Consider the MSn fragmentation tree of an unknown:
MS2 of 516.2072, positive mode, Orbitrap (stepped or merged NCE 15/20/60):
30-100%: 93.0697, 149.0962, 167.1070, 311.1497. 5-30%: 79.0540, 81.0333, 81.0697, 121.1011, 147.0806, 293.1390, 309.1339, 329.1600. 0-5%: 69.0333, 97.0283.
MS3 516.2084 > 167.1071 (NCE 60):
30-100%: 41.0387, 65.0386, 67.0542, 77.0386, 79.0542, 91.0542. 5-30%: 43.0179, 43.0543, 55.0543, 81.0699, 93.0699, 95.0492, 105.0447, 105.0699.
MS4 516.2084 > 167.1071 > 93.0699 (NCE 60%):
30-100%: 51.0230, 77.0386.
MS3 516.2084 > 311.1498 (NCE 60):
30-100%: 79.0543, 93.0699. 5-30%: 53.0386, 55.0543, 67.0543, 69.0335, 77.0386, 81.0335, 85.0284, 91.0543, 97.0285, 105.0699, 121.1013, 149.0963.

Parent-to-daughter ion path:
C23H34NO12+ -(C13H19NO10)-> C10H15O2+ -(C3H6O2)-> C7H9+
C23H34NO12+ -(C7H11NO6)-> C16H23O6+
- Which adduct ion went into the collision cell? [M+NH4]+
- So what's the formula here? C23H30O12
- Classification: Phenylpropanoids and polyketides > Tannins > Hydrolyzable tannins
- NP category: Shikimates and Phenylpropanoids > Phenolic acids (C6-C1)
- SMILES: OC(C)(C)C1CC=C(C(=O)OCC2OC(Oc3cc(C(=O)O)cc(O)c3O)C(O)C(O)C2O)CC1
- Assigned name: cypellocarpin A
- What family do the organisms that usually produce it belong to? Myrtaceae
